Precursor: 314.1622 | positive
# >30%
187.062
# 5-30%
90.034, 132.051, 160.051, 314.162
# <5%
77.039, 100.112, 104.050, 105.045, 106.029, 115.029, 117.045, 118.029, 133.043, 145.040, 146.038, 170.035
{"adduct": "[M+H]+", "candidate_formulas": "C16H19N5O2 (+3.3 ppm), C8H24ClN9S (-4.7 ppm), C13H29ClNO3P (-7.8 ppm); 27 CHNOPSFCl formulas within 10 ppm", "formula": "C16H19N5O2", "fragments": "187.062 C9H7N4O+, 170.035 C9H4N3O+, 118.029 C7H4NO+, 105.045 C6H5N2+, 90.034 C6H4N+", "smiles": "C=C(C)CN(CC)C(=O)C(=O)Nc1ccc(-n2cncn2)cc1", "name": "N-ethyl-N-(2-methylprop-2-en-1-yl)-N'-[4-(1H-1,2,4-triazol-1-yl)phenyl]ethanediamide", "instrument": "Bruker timsTOF Pro 2", "collision_energy": "stepped 20/40/60 eV", "ccs": "190.0"}
